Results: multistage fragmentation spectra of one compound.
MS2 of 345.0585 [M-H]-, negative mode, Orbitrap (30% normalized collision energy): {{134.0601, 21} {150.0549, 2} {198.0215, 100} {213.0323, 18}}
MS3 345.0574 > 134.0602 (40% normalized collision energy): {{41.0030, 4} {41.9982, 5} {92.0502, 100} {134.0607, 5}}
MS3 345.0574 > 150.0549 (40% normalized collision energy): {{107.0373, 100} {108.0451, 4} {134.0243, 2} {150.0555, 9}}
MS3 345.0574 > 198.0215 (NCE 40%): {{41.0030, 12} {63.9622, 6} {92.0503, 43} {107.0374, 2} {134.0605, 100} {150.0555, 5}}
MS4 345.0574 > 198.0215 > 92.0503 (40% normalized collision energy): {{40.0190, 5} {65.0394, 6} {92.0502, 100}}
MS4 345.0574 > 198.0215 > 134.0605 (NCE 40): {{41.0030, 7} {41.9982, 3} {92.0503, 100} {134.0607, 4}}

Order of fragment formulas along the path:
C13H17N2O5S2- -(C5H9NO4S2)-> C8H8NO-
C13H17N2O5S2- -(C5H9NO2S)-> C8H8NO3S- -(C2H2O3S)-> C6H6N-
C13H17N2O5S2- -(C5H9NO2S)-> C8H8NO3S- -(O2S)-> C8H8NO-
{"formula": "C13H18N2O5S2", "smiles": "CSCCC(NS(=O)(=O)c1ccc(NC(C)=O)cc1)C(=O)O"}
